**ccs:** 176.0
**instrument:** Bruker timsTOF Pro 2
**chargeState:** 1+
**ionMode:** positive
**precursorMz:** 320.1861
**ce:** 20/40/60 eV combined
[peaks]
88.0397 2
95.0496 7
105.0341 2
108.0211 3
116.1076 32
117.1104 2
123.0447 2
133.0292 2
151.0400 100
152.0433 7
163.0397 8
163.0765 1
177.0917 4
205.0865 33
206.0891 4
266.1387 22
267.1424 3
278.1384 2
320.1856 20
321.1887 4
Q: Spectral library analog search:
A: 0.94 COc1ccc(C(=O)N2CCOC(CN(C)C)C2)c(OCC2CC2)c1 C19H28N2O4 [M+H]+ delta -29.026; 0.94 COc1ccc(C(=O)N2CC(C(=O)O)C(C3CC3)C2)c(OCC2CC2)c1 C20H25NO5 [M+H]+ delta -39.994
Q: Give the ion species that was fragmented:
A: [M+H]+
Q: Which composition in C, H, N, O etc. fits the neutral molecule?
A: C18H25NO4
Q: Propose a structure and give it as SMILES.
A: C(=O)(c1ccc(OC)cc1OCC1CC1)N1CCOCCC1C
